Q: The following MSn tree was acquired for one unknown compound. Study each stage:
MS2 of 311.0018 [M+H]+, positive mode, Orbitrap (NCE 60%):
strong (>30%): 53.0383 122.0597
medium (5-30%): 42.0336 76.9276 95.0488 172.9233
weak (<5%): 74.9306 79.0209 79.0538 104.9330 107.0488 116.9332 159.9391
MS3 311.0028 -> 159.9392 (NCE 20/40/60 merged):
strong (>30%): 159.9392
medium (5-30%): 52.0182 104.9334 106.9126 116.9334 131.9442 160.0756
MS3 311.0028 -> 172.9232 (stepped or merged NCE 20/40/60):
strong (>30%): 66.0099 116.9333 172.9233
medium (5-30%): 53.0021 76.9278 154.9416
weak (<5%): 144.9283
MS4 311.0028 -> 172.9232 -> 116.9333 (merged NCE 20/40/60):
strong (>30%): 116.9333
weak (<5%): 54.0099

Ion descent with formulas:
C12H12BrN2O3+ -(C8H9NO2)-> C4H3BrNO+
C12H12BrN2O3+ -(C7H10N2O)-> C5H2BrO2+ -(C2O2)-> C3H2Br+
Molecular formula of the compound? C12H11BrN2O3. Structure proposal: CC(=NNC(=O)c1ccc(Br)o1)c1ccc(C)o1.
